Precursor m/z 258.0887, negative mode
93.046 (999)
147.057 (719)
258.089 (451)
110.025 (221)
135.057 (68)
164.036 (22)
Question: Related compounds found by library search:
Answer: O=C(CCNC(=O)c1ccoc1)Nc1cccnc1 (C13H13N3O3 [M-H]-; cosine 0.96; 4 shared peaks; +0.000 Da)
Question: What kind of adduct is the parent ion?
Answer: [M-H]-
Question: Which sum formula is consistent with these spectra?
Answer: C13H13N3O3
Question: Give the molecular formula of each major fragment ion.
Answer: 147.057 C8H7N2O-, 110.025 C5H4NO2-, 93.046 C5H5N2-
Question: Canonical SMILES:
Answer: O=C(CCNC(=O)c1ccoc1)Nc1ccncc1
Question: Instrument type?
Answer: Bruker timsTOF Pro 2
Question: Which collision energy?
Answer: 20 eV
Question: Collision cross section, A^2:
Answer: 159.2
